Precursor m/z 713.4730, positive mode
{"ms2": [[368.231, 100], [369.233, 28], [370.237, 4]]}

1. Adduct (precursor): [2M+Na]+
2. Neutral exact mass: 345.2416
3. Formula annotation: C20H31N3O2
4. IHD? 7
5. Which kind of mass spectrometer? Bruker timsTOF Pro 2
6. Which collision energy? 40 eV
7. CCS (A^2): 268.0
